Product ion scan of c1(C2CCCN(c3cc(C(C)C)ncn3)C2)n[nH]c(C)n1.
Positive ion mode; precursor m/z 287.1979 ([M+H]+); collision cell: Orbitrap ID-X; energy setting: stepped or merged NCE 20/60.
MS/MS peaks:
above 30% of base peak | 150.103 [C8H12N3+] 287.198 [C15H23N6+]
5-30% | 136.087 [C7H10N3+] 138.103 [C7H12N3+] 176.118 [C10H14N3+] 186.102 [C11H12N3+] 190.134 [C11H16N3+] 204.150 [C12H18N3+] 271.168 [C14H19N6+]
below 5% | 94.065 123.079 [C6H9N3+] 135.079 [C7H9N3+] 151.110 [C8H13N3+] 162.103 [C9H12N3+] 164.118 [C9H14N3+] 202.134 [C12H16N3+]
